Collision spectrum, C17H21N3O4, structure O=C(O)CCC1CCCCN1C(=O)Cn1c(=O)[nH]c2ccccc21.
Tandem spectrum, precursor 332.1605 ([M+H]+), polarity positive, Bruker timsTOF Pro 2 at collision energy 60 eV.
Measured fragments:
    92.051 : 0.10 <C6H6N+>
    119.061 : 1.00 <C7H7N2+>
    140.108 : 0.24 <C8H14NO+>
    147.056 : 0.34 <C8H7N2O+>
CCS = 175.3
